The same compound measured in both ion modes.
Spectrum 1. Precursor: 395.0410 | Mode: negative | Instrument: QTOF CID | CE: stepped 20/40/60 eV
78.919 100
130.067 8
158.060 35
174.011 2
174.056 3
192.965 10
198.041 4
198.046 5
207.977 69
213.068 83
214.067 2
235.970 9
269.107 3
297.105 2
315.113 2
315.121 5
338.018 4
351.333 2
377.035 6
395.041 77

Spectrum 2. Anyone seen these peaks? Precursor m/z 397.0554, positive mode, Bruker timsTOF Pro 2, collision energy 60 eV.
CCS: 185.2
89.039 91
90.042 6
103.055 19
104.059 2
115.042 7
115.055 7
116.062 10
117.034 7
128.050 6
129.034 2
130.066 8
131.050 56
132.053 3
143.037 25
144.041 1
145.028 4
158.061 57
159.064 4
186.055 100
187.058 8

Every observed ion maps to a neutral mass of 396.0483 from 395.0410 as [M-H]-; 396.0481 from 397.0554 as [M+H]+.
Give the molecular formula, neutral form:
C20H17BrN2O2
List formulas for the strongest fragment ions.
from the [M-H]- precursor, 213.068 C12H9N2O2-, 207.977 C9H7BrN-, 192.965 C9H6Br-, 158.060 C10H8NO-, 78.919 Br-
Proposed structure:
Cn1cc(C(=O)NC2CC2c2ccccc2Br)c2ccccc2c1=O
